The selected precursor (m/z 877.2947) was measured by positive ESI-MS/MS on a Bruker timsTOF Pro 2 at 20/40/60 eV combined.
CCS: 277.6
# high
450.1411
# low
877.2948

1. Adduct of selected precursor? [2M+Na]+
2. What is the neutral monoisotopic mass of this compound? 427.1519
3. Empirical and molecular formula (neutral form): C20H21F4N3O3
4. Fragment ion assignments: 450.1411 C20H21F4N3NaO3+
